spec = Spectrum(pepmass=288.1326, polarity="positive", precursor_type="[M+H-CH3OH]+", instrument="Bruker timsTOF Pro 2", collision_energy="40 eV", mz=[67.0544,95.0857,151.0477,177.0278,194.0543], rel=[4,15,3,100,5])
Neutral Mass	319.1508
Precursor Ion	C13H17F3N3O+
Fragments	194.0543 C6H7F3N3O+; 177.0278 C6H4F3N2O+; 95.0857 C7H11+
Formula	C14H20F3N3O2
Rdbe	5
Groups	amide; methoxy; pyrazole; trifluoromethyl
Smiles	COC1(CNC(=O)c2cnn(CC(F)(F)F)c2)CCCCC1
Name	N-[(1-methoxycyclohexyl)methyl]-1-(2,2,2-trifluoroethyl)-1H-pyrazole-4-carboxamide
